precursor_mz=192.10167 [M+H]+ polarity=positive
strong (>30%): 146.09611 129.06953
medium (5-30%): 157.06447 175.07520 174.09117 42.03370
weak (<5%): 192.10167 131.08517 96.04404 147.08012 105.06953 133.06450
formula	C11H13NO2
smiles	NC1(C(=O)O)CC(c2ccccc2)C1
instrument	Orbitrap ID-X
collision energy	20% (normalized)
